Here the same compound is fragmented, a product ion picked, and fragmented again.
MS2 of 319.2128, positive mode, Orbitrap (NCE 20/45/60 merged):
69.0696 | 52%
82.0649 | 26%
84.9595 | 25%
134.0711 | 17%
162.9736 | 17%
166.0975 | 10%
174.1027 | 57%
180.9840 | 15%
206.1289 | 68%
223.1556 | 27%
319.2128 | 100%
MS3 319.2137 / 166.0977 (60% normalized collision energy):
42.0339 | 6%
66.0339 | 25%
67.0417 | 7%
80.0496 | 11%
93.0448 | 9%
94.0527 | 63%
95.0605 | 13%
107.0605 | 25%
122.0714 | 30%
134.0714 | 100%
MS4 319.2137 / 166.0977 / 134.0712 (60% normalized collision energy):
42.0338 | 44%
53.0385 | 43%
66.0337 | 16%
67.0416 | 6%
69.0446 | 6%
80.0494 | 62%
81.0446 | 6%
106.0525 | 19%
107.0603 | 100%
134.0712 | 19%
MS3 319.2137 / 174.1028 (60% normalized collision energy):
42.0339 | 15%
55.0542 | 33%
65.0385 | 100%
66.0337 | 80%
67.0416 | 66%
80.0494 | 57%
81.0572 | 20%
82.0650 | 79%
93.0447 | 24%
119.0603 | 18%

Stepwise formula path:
C17H27N4O2+, minus C9H15NO gives C8H12N3O+, minus CH4O gives C7H8N3+
C17H27N4O2+, minus C7H15NO2 gives C10H12N3+
Identify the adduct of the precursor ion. [M+H]+
Formula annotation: C17H26N4O2
Give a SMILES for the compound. COC1CC(CNC(=O)C2CCCC2)N(c2cc(C)ncn2)C1
